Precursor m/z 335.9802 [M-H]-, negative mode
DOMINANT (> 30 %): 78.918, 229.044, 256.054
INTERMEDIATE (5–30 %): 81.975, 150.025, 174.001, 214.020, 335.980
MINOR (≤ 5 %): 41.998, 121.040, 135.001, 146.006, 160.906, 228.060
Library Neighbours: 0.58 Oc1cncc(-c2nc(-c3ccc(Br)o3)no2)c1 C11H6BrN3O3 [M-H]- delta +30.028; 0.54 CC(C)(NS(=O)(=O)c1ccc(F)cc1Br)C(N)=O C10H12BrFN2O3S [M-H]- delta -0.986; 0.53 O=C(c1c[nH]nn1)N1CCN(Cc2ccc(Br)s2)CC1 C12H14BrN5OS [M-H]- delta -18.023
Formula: C13H12BrN3OS
Fragments: 256.054 C13H10N3OS-; 229.044 C12H9N2OS-; 214.020 C11H6N2OS-; 150.025 C7H6N2S-; 78.918 Br-
Diagnostic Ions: 78.918 = bromide; 41.998 = cyanate
Smiles: c1(C(CC)=NNC(=O)c2cccnc2)ccc(Br)s1
Instrument: Orbitrap ID-X
Collision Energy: NCE 20/30/60 merged
